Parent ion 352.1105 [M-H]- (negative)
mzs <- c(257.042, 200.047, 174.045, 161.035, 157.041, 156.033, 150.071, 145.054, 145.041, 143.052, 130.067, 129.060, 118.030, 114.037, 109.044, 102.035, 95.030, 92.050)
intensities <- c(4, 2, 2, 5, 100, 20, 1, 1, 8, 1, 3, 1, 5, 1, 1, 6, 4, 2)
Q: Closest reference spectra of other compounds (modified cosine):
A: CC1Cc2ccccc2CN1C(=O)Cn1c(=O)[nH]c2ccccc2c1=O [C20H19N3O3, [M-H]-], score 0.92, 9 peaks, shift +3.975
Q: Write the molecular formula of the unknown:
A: C19H16FN3O3
Q: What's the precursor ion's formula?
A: C19H15FN3O3-
Q: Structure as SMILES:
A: O=C(Cn1c(=O)[nH]c2ccccc2c1=O)N1CCc2cccc(F)c2C1
Q: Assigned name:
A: 3-[2-(8-fluoro-1,2,3,4-tetrahydroisoquinolin-2-yl)-2-oxoethyl]-1,2,3,4-tetrahydroquinazoline-2,4-dione
Q: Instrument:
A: Bruker timsTOF Pro 2
Q: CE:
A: 60 eV
Q: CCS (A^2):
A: 250.7
